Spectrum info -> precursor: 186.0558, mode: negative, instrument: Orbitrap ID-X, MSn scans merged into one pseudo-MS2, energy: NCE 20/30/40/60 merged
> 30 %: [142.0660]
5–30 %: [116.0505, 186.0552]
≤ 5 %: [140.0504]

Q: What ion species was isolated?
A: [M-H]-
Q: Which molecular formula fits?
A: C11H9NO2
Q: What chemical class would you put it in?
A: Organoheterocyclic compounds / Indoles and derivatives
Q: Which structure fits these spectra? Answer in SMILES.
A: O=C(O)C=Cc1c[nH]c2ccccc12
Q: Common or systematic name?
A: 3-Indoleacrylic acid
Q: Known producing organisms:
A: Chondria atropurpurea
